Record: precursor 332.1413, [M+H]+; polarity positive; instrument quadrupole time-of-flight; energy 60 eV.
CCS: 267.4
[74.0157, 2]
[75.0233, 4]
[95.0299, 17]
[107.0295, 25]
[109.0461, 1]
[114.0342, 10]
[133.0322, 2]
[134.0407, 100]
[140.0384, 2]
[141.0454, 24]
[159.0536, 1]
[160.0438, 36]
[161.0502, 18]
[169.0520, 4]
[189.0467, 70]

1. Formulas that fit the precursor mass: C12H22ClN7S (-1.7 ppm), C17H18FN3O3 (+2.4 ppm), C11H19FN7O2P (+5.5 ppm), C12H27ClFN3S2 (+6.4 ppm), C22H18FNO (-9.7 ppm); 56 CHNOPSFCl formulas within 10 ppm
2. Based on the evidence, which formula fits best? C17H18FN3O3
3. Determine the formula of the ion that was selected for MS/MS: C17H19FN3O3+
4. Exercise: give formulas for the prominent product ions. 189.0467 C10H6FN2O+; 161.0502 C9H6FN2+; 160.0438 C9H5FN2+
5. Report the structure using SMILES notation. CC1CC(C(=O)O)CCN1C(=O)c1ccn(-c2ccc(F)cc2)n1
